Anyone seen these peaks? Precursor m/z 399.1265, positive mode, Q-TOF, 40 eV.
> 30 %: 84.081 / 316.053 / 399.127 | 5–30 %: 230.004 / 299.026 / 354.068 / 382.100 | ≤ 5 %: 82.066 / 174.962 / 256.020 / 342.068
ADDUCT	[M+H]+
FORMULA	C17H23ClN4O3S
SMILES	O=C1NC2CN(S(=O)(=O)c3cccc(Cl)c3)CCC2N1C1CCNCC1
